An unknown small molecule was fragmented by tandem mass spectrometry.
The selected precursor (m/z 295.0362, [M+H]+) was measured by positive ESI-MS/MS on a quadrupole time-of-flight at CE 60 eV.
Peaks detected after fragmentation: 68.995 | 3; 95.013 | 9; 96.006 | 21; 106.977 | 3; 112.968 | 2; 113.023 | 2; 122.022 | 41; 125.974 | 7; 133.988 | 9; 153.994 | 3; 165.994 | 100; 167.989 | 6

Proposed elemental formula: C10H9F3N2O3S. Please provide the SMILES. O=C(O)C1(C(=O)NCc2nc(C(F)(F)F)cs2)CC1.
